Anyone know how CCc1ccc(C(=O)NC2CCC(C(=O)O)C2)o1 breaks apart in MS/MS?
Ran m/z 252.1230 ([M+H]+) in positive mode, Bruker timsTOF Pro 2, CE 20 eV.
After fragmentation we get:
{252.1238 (rel. 7.3); 234.1129 (rel. 7.2); 206.1180 (rel. 6.2); 140.0716 (rel. 5.5); 123.0448 (rel. 100.0)}
